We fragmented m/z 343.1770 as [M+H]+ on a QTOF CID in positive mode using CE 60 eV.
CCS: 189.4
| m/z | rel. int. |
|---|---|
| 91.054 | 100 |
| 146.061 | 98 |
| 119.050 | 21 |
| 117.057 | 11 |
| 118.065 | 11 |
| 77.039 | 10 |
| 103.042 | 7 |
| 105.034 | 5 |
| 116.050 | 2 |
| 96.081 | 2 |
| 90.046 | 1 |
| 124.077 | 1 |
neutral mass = 342.1692
precursor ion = C18H23N4O3+
diagnostic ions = 91.054 = benzyl/tropylium; 77.039 = phenyl
formula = C18H22N4O3
smiles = CNC(=O)C1CC(=O)N(C2CN(Cc3ccc(OC)c(C#N)c3)C2)C1
